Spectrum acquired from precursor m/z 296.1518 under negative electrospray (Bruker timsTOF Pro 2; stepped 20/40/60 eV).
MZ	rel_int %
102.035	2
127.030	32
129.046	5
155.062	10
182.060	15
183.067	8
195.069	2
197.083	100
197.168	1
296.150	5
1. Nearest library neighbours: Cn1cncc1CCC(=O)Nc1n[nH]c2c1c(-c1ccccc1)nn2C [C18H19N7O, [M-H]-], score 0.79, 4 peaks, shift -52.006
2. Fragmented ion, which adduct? [M-H]-
3. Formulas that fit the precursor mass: C16H19N5O (+0.4 ppm), C12H27NO5S (-6.5 ppm), C10H24ClN5O3 (+7.8 ppm); 19 CHNOPSFCl formulas within 10 ppm
4. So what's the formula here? C16H19N5O
5. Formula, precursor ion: C16H18N5O-
6. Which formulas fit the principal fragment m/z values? 197.083 C11H9N4-; 183.067 C10H7N4-; 155.062 C10H7N2-
7. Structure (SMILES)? Cc1nnc(-c2cccc(C#N)c2)n1CC(=O)NCC(C)C
